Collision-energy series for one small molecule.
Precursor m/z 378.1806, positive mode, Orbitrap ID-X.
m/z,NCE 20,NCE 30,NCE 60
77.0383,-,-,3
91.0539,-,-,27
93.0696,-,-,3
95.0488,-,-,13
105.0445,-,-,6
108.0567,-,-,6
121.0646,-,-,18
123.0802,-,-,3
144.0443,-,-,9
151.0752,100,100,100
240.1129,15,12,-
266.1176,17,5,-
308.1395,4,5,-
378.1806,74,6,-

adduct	[M+H]+
formula	C22H23N3O3
smiles	C(CC)c1nnc(-c2cc3ccccc3n2Cc2cc(OC)cc(OC)c2)o1
